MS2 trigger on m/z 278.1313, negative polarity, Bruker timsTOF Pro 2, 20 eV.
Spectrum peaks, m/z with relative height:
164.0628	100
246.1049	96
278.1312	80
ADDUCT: [M-H]-
NEUTRAL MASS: 279.1383
CANDIDATE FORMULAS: C14H18FN3O2 (+1.0 ppm), C11H19F2N3O3 (-3.1 ppm), C17H17N3O (+5.1 ppm); 14 CHNOPSFCl formulas within 10 ppm
FORMULA: C14H18FN3O2
FRAGMENTS: 246.1049 C13H13FN3O-; 164.0628 C8H7FN3-
SMILES: COC(C)(C)CC(=O)NCc1nc2c(F)cccc2[nH]1
NAME: N-[(4-fluoro-1H-1,3-benzodiazol-2-yl)methyl]-3-methoxy-3-methylbutanamide
